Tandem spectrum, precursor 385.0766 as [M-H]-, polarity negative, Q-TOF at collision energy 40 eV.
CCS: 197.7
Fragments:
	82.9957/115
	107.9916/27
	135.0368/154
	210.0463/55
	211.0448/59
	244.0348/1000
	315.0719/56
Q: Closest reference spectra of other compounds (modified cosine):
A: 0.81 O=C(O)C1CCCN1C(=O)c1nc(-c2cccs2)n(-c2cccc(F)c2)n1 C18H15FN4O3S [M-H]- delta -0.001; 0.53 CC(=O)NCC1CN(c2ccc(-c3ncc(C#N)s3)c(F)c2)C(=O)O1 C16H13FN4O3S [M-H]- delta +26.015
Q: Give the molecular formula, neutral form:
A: C18H15FN4O3S
Q: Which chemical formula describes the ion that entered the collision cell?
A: C18H14FN4O3S-
Q: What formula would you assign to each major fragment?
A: 315.0719 C15H12FN4OS-, 244.0348 C12H7FN3S-, 82.9957 C4H3S-
Q: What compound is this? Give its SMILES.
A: O=C(O)C1CCCN1C(=O)c1nc(-c2cccs2)n(-c2ccc(F)cc2)n1
